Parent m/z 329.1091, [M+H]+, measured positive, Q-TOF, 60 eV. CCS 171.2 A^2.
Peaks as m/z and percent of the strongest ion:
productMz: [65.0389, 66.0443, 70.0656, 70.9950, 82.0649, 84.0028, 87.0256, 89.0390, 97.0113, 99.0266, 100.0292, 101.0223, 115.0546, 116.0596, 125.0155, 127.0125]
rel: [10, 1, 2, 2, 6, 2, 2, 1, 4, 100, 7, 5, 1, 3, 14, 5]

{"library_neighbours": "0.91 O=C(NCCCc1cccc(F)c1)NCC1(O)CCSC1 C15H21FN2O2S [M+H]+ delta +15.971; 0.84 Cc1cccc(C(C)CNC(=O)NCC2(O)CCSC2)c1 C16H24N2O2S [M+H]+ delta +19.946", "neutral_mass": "328.1012", "formula": "C15H21ClN2O2S", "precursor_ion": "C15H22ClN2O2S+", "fragments": "125.0155 C7H6Cl+; 99.0266 C5H7S+; 97.0113 C5H5S+; 82.0649 C5H8N+; 65.0389 C5H5+", "smiles": "O=C(NCCCc1ccc(Cl)cc1)NCC1(O)CCSC1"}
